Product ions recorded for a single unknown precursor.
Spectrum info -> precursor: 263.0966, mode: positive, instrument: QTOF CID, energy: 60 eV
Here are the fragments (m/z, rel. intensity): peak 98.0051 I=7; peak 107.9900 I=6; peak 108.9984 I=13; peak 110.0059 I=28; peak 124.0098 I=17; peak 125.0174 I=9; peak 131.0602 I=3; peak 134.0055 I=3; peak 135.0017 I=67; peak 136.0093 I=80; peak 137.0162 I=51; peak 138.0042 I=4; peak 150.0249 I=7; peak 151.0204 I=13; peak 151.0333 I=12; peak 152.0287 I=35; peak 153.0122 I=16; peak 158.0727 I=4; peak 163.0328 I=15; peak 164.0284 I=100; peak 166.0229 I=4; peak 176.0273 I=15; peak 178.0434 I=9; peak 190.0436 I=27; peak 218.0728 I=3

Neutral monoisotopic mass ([M+H]+): 263.0966 - 1.0073 = 262.0893 Da
My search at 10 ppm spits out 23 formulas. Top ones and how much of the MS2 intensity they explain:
C12H14N4OS +1.9 ppm, 98%
C11H16ClFN2O2 +3.4 ppm, 87%
C10H16FN2O3P +4.1 ppm, 88%
C9H12F2N4O3 +6.0 ppm, 95%
C12H14N4OS (+1.9 ppm, RDBE 8) gives the best fit to the product ions.
Product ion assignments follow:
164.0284 C7H6N3S+, loss of C5H9NO
152.0287 C6H6N3S+, loss of C6H9NO
137.0162 C6H5N2S+, loss of C6H10N2O
136.0093 C6H4N2S+, loss of C6H11N2O
135.0017 C6H3N2S+, loss of C6H12N2O
These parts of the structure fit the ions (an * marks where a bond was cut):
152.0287 *N(*)c1ncnc2ccsc12
137.0162 *c1ncnc2ccsc12
136.0093 *c1ncnc2ccsc12
135.0017 *c1ncnc2ccsc12
In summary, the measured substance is NC(=O)C1CCCN(c2ncnc3ccsc23)C1, of composition C12H14N4OS.
